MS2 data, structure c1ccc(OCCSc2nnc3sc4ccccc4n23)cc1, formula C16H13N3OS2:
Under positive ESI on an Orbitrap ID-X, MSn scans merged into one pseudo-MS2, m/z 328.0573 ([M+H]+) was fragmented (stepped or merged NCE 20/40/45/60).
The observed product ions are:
328.0572:100[C16H14N3OS2+] 177.9780:81 234.0155:44[C10H8N3S2+] 149.0167:44 207.9999:40[C8H6N3S2+] 130.0399:31 95.0490:22[C6H7O+] 121.0647:22[C8H9O+] 105.0446:22 93.0697:21[C7H9+] 91.0541:18[C7H7+] 102.0338:18 51.0230:17 75.0229:17[C6H3+] 150.0245:14 206.9921:13 77.0385:12[C6H5+] 205.9842:12[C8H4N3S2+] 103.0541:10[C8H7+] 120.0443:10
